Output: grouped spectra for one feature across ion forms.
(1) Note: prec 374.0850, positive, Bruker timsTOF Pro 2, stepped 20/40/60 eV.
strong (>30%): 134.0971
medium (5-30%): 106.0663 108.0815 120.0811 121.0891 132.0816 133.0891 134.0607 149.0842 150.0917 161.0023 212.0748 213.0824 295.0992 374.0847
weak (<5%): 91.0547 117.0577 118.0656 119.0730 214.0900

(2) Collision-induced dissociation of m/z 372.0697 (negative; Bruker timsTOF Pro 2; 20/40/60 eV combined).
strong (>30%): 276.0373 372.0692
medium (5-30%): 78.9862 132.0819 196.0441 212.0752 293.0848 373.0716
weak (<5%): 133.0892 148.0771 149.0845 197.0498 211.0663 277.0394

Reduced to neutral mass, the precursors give 373.0777 from 374.0850 as [M+H]+, 373.0770 from 372.0697 as [M-H]-.
Formula: C14H19N3O5S2
Fragments: from the [M-H]- precursor, 293.0848 C13H15N3O3S-, 276.0373 C10H14NO4S2-, 212.0752 C10H14NO2S-, 196.0441 C9H10NO2S-, 132.0819 C9H10N-
Smiles: N(c1nocc1C)S(=O)(=O)c1c(C)cc(C)c(NS(C)(=O)=O)c1C
